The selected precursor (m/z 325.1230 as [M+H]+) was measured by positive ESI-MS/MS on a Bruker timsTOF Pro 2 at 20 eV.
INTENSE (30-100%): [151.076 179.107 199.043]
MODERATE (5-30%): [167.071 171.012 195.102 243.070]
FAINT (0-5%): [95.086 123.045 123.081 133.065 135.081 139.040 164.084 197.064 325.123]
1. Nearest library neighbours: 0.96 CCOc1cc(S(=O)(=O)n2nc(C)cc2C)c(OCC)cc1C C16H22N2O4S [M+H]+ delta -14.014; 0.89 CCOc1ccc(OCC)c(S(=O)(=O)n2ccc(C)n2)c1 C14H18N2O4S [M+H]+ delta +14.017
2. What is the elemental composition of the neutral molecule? C15H20N2O4S
3. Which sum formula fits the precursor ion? C15H21N2O4S+
4. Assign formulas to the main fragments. 243.070 C11H15O4S+; 199.043 C9H11O3S+; 197.064 C10H13O2S+; 179.107 C11H15O2+; 151.076 C9H11O2+
5. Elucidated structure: CCOc1cc(S(=O)(=O)n2ccc(C)n2)c(OCC)cc1C
